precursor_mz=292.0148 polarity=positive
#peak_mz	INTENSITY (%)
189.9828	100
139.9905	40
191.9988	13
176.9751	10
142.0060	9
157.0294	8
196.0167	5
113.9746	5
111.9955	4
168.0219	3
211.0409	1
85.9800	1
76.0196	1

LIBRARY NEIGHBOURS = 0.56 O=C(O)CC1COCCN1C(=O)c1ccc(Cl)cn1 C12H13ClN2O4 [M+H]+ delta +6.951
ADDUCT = [M+H]+
CANDIDATE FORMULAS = C9H10ClN3O4S (-1.8 ppm), C6H8ClF2N3O6 (+1.9 ppm), C11H11Cl2NO4 (+3.5 ppm), C7H9ClF3N3O2S (+6.6 ppm); 54 CHNOPSFCl formulas within 10 ppm
FORMULA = C11H11Cl2NO4
PRECURSOR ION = C11H12Cl2NO4+
FRAGMENTS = 196.0167 C9H7ClNO2+, 191.9988 C7H8Cl2NO+, 189.9828 C7H6Cl2NO+, 142.0060 C6H5ClNO+, 139.9905 C6H3ClNO+
SMILES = COc1c(Cl)cc(NC(=O)C(C)C(=O)O)cc1Cl
INSTRUMENT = Bruker timsTOF Pro 2
COLLISION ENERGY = 40 eV
